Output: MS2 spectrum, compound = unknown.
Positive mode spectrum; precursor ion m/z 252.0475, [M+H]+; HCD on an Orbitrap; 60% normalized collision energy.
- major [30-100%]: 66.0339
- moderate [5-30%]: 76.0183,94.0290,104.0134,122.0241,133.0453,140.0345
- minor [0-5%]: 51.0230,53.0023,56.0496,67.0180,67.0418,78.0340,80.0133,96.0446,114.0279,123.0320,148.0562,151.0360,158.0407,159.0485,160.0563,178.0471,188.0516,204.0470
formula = C12H7F2NO3
smiles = O=C(O)c1ccnc(Oc2ccc(F)cc2F)c1
